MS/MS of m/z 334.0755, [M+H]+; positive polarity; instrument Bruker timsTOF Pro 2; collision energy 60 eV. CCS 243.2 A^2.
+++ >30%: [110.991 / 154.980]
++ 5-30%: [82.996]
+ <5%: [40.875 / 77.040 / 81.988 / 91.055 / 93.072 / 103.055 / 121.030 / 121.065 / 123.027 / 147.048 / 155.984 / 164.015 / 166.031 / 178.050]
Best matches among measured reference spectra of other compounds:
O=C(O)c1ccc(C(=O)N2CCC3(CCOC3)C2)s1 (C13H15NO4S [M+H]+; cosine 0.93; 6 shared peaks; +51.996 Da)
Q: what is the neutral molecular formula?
C16H15NO5S
What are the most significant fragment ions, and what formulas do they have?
154.980 C6H3O3S+; 110.991 C5H3OS+; 91.055 C7H7+; 82.996 C4H3S+; 77.040 C6H5+
Sum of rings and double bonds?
10
SMILES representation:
O1c2ccccc2OCC1CN(C)C(=O)c1ccc(C(=O)O)s1
